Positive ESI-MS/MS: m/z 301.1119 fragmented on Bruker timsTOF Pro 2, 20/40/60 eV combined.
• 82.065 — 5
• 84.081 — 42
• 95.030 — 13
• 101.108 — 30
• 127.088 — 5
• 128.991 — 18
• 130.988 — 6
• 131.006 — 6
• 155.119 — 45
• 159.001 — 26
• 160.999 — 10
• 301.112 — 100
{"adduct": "[M+H]+", "neutral_mass": "300.1041", "formula": "C14H18ClFN2O2", "fragments": "159.001 C7H5ClFO+; 155.119 C8H15N2O+; 131.006 C6H5ClF+; 128.991 C6H3ClF+; 101.108 C5H13N2+; 95.030 C6H4F+; 84.081 C5H10N+; 82.065 C5H8N+", "smiles": "c1(Cl)cc(F)ccc1OCCC(=O)N1CCC(CN)C1"}
